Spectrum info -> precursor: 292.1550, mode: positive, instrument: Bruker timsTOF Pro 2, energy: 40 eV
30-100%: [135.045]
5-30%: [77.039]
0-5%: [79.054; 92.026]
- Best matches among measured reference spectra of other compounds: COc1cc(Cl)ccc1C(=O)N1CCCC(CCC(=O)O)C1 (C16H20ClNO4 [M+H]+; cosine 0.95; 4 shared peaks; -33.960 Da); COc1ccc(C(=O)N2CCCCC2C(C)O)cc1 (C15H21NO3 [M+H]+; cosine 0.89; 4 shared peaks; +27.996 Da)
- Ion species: [M+H]+
- Possible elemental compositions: C9H21N7O2S (-0.1 ppm), C16H21NO4 (+2.3 ppm), C17H22FNS (+7.0 ppm), C16H22ClN3 (-8.6 ppm); 17 CHNOPSFCl formulas within 10 ppm
- Chemical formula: C16H21NO4
- Diagnostic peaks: 135.045 = methylenedioxybenzyl or methoxybenzoyl; 77.039 = phenyl
- Structure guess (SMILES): COc1ccccc1C(=O)N1CCCCC1CCC(=O)O
